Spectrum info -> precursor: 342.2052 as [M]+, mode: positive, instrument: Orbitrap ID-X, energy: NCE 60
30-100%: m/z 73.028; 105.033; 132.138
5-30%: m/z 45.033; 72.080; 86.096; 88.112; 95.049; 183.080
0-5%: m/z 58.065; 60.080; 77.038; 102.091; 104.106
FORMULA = C21H28NO3+
NAME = Methylbenactyzium
SMILES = CC[N+](C)(CC)CCOC(=O)C(O)(c1ccccc1)c1ccccc1
